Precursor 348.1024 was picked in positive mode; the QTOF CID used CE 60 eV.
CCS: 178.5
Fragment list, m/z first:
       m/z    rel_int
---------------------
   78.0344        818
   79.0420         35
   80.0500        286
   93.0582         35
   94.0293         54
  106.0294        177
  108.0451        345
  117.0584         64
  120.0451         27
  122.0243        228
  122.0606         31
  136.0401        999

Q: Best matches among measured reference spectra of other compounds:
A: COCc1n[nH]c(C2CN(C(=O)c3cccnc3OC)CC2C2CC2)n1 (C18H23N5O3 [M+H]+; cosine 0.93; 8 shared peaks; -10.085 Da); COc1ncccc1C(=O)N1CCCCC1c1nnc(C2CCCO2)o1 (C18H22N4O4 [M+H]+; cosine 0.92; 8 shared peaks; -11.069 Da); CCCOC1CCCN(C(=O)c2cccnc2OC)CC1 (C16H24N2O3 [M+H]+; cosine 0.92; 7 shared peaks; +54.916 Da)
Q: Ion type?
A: [M+H]+
Q: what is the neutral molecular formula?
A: C16H17N3O4S
Q: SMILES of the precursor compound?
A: COc1ncccc1C(=O)N1CC(S(=O)(=O)Nc2ccccc2)C1
